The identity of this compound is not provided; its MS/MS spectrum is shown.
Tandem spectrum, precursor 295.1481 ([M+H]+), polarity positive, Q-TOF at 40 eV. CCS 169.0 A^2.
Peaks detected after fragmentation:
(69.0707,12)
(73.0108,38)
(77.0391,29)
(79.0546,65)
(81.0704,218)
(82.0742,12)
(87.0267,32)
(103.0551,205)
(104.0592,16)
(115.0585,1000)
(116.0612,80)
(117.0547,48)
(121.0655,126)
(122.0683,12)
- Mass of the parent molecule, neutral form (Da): 294.1402
- Which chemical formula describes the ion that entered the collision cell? C15H23N2O2S+
- Which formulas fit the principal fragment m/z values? 121.0655 C8H9O+; 115.0585 C6H11S+; 103.0551 C8H7+; 81.0704 C6H9+; 79.0546 C6H7+
- Deduce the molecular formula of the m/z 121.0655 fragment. C8H9O+
- To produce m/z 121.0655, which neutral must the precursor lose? C7H14N2OS
- What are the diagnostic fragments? 77.0391 = phenyl
- Which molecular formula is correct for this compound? C15H22N2O2S
- Note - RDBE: 6
- Functional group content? alcohol; urea; thioether; benzene ring
- Connectivity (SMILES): c1ccc(C(CO)NC(=O)NCC2(C)CCCS2)cc1
